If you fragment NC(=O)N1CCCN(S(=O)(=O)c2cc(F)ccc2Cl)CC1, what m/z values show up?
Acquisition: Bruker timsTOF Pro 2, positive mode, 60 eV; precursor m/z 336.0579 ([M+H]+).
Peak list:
(156.9968,17),(128.9907,100) C6H3ClF+,(108.9841,19) C6H2Cl+,(99.0919,12) C5H11N2+,(70.0654,10) C4H8N+
